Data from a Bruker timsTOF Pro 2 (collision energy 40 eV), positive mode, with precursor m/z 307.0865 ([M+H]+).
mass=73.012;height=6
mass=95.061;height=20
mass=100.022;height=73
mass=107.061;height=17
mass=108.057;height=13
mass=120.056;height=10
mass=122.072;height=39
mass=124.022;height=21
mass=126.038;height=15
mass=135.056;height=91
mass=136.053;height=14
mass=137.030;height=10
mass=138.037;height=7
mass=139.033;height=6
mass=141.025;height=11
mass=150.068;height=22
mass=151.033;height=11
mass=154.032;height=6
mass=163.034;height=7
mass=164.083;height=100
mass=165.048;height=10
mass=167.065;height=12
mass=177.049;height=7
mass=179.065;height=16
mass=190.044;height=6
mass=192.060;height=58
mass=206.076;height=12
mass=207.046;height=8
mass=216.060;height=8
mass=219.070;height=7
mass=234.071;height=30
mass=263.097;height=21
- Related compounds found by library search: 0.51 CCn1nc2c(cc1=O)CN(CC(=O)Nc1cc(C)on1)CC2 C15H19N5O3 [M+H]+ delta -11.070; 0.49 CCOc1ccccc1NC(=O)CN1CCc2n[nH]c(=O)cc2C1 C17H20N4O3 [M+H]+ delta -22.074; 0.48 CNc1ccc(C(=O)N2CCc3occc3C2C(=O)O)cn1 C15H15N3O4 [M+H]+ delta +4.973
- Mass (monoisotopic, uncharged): 306.0787
- Based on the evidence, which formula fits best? C13H14N4O3S
- Formula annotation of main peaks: 263.097 C12H15N4OS+, 164.083 C8H10N3O+, 150.068 C7H8N3O+, 135.056 C7H7N2O+, 126.038 C6H8NS+, 124.022 C6H6NS+, 122.072 C6H8N3+, 100.022 C4H6NS+
- Which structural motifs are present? carboxylic acid; morpholine; thiazole; pyrimidine
- Which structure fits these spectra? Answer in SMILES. Cc1csc(C2CN(c3cc(C(=O)O)ncn3)CCO2)n1
